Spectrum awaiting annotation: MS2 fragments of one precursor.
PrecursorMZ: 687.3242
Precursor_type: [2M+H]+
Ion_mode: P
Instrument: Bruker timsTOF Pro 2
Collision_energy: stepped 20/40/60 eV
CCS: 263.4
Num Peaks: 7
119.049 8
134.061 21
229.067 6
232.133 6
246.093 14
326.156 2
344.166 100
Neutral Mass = 343.1584
Precursor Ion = C40H45F2N2O6+
Fragments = 246.093 C14H13FNO2+, 232.133 C14H18NO2+, 119.049 C8H7O+
Formula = C20H22FNO3
Rdbe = 10
Groups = amide; alcohol; benzene ring; aryl fluoride
Smiles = Fc1cccc(OCc2cccc(C(=O)NC3CCC(O)CC3)c2)c1
